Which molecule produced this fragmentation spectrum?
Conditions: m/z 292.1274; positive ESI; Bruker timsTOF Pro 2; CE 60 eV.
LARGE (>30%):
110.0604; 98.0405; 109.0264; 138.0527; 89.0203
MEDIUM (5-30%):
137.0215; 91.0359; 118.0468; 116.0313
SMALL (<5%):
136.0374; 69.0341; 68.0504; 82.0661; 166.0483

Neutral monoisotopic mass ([M+H]+): 292.1274 - 1.0073 = 291.1201 Da
20 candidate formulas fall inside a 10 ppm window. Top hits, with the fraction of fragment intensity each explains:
C12H16F3N3O2 +2.3 ppm, 100%
C12H19F2N3OS -5.4 ppm, 99%
C15H15F2N3O +6.2 ppm, 86%
C12H16F3N3O2 accounts for m/z 136.0374 as C5H5F3N+, something the runner-up C12H19F2N3OS cannot do.
The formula C12H16F3N3O2 best accounts for the observed fragments, at +2.3 ppm and RDBE 5.
Identify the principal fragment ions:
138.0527 C5H7F3N+, loss of C7H10N2O2
137.0215 C5H4F3O+, loss of C7H13N3O
110.0604 C6H8NO+, loss of C6H9F3N2O
109.0264 C4H4F3+, loss of C8H13N3O2
98.0405 C5H5FN+, loss of C7H12F2N2O2
91.0359 C4H5F2+, loss of C8H12FN3O2
89.0203 C4H3F2+, loss of C8H14FN3O2
Fragment-to-structure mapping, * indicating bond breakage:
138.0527 *C1CNCC1C(F)(F)F
110.0604 *Cc1nc(C)c(C)o1
Assigned: (3S,4S)-N-[(4,5-dimethyl-1,3-oxazol-2-yl)methyl]-4-(trifluoromethyl)pyrrolidine-3-carboxamide / C12H16F3N3O2 / Cc1nc(CNC(=O)C2CNCC2C(F)(F)F)oc1C
